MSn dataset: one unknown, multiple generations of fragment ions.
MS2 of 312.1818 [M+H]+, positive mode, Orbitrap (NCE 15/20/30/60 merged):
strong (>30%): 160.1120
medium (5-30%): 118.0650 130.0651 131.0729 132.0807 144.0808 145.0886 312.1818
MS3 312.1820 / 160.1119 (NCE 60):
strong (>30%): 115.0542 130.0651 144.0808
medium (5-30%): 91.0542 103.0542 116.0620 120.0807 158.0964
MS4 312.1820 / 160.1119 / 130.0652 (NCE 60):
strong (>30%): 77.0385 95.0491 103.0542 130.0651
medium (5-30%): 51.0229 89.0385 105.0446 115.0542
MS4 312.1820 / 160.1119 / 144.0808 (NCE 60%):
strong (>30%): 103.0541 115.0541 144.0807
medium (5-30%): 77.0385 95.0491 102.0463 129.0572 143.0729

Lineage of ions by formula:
C17H22N5O+, minus C6H8N4O gives C11H14N+, minus C2H6 gives C9H8N+
C17H22N5O+, minus C6H8N4O gives C11H14N+, minus CH4 gives C10H10N+
Question: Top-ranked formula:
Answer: C17H21N5O
Question: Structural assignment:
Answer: CN(C)c1ccc(C2(C(=O)N3CC(n4cncn4)C3)CC2)cc1
